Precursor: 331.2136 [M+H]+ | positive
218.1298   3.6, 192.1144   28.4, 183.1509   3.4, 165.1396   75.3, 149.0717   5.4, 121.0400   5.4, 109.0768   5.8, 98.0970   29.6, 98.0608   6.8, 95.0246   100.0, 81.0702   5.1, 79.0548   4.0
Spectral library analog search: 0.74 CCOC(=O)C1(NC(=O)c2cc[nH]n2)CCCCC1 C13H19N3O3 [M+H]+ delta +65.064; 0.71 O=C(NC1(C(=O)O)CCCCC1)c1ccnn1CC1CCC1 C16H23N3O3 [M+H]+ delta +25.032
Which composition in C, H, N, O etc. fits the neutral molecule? C18H26N4O2
Fragment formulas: 192.1144 C10H14N3O+, 165.1396 C10H17N2+, 98.0970 C6H12N+, 98.0608 C5H8NO+, 95.0246 C4H3N2O+
Deduced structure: O=C1CCCN1CC1CCCCN1C(=O)c1ccnn1C1CCC1
Instrument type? Bruker timsTOF Pro 2
Energy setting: 60 eV
Collision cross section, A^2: 178.9
